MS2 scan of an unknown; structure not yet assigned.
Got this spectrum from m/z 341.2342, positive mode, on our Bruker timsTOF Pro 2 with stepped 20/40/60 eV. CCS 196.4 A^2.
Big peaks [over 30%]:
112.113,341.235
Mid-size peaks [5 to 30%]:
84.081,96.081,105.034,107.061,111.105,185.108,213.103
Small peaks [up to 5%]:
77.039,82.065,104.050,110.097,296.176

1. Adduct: [M+H]+
2. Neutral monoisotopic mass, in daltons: 340.2263
3. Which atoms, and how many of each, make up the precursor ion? C20H29N4O+
4. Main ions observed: 185.108 C12H13N2+, 112.113 C7H14N+, 84.081 C5H10N+
5. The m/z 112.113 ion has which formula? C7H14N+
6. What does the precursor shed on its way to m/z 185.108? C8H16N2O
7. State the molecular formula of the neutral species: C20H28N4O
8. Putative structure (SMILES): CCN1CCCC(NC(=O)c2ccc(Cn3nc(C)cc3C)cc2)C1
